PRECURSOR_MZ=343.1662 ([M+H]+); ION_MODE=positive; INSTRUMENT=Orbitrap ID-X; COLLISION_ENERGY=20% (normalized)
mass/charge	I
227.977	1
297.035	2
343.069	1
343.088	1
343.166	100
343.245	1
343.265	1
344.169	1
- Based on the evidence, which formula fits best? C20H18N6
